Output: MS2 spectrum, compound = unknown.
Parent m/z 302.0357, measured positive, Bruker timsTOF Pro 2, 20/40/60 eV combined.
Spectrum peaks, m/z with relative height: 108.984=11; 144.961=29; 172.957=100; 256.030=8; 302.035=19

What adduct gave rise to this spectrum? [M+H]+
Formula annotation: C13H13Cl2NO3
SMILES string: c1(Cl)ccc(C(=O)N2CCC(C)(C(=O)O)C2)c(Cl)c1
